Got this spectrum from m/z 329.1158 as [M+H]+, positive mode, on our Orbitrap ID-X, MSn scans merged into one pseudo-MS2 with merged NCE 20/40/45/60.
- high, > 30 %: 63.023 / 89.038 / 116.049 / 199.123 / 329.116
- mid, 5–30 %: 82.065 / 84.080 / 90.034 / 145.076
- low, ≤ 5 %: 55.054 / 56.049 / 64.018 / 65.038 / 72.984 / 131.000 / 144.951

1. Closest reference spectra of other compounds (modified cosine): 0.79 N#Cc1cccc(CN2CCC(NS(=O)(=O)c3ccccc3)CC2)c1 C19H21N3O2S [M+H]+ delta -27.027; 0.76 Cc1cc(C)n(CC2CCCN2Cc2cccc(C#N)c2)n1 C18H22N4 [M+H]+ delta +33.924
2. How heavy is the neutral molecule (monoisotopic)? 328.1091
3. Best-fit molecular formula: C17H17ClN4O
4. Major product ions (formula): 199.123 C13H15N2+, 145.076 C9H9N2+, 116.049 C8H6N+, 89.038 C7H5+, 63.023 C5H3+
5. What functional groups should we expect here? tertiary amine; nitrile; benzene ring; piperidine; pyrimidine; aryl chloride
6. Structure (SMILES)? n1cc(Cl)cnc1OC1CCN(Cc2cccc(C#N)c2)CC1
